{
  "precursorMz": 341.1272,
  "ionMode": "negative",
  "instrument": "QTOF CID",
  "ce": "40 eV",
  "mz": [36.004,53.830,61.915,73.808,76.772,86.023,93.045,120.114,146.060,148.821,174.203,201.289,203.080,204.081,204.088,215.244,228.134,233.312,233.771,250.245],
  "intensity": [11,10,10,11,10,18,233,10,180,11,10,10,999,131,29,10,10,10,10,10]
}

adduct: [M-H]-
neutral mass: 342.1328
precursor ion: C17H17N4O4-
fragments: 146.060 C9H8NO-
formula: C17H18N4O4
rdbe: 11
groups: amide; alcohol; nitrile; benzene ring; pyrimidine
name: 2-[5-cyano-3-(2-hydroxyethyl)-2,6-dioxo-1,2,3,6-tetrahydropyrimidin-1-yl]-N-(2,4-dimethylphenyl)acetamide
smiles: Cc1ccc(NC(=O)Cn2c(=O)c(C#N)cn(CCO)c2=O)c(C)c1
